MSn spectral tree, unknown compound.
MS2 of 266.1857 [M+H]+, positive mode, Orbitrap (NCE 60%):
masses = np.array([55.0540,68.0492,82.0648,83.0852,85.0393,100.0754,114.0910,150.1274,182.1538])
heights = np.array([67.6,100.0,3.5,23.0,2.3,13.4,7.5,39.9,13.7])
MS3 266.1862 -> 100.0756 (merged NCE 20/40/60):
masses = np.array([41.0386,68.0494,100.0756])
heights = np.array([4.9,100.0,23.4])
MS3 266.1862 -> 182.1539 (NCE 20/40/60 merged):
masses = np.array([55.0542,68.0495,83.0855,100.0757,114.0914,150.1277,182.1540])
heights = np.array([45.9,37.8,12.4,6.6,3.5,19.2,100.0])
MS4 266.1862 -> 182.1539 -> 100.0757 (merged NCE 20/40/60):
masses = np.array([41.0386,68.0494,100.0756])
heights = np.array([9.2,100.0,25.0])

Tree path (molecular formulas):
C14H24N3O2+ -(C9H14N2O)-> C5H10NO+
C14H24N3O2+ -(C3H4N2O)-> C11H20NO+ -(C6H10)-> C5H10NO+
{"formula": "C14H23N3O2", "smiles": "COC1CC(c2nnc(C)o2)N(CC2CCCC2)C1"}
